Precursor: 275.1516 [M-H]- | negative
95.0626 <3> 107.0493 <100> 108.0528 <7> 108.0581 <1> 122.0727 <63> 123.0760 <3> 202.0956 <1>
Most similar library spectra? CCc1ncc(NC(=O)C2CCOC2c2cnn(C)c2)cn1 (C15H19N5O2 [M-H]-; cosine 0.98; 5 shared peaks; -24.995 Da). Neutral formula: C14H20N4O2. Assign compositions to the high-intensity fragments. 122.0727 C6H8N3-, 107.0493 C7H7O-, 95.0626 C5H7N2-. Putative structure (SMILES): CCc1ncc(NC(=O)C23CNCC2CCOC3)cn1. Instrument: Bruker timsTOF Pro 2. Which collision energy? 60 eV. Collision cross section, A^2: 168.8.
